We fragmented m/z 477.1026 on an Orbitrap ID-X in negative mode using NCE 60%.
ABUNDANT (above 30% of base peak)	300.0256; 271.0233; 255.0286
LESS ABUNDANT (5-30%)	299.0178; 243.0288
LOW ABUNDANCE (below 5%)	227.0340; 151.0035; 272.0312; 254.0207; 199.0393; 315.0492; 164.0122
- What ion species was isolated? [M-H]-
- Empirical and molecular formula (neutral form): C22H22O12
- Notes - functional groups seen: phenol, alcohol, methoxy, glycoside, benzene ring
- Putative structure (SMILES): COc1c(-c2ccc(O)c(OC3OC(CO)C(O)C(O)C3O)c2)oc2cc(O)cc(O)c2c1=O
